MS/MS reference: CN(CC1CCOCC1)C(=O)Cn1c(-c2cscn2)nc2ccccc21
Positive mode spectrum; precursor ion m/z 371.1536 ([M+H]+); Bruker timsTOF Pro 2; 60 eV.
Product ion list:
LARGE, over 30% | 214.0439,187.0331
MEDIUM, 5 to 30% | 129.0455,170.0724,143.0610,97.0657
SMALL, up to 5% | 102.0352,181.0642,99.0813,130.0406
